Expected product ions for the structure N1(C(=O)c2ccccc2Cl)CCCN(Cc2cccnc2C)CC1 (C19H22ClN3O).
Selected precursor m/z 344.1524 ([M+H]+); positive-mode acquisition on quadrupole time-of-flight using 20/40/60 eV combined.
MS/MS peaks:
large, > 30 % at m/z 106.0652 [C7H8N+]	108.0811 [C7H10N+]	344.1528 [C19H23ClN3O+].
medium, 5–30 % at m/z 79.0542 [C6H7+]	93.0582 [C6H7N+]	138.9949 [C7H4ClO+]	239.0958 [C12H16ClN2O+].
Collision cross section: 178.6
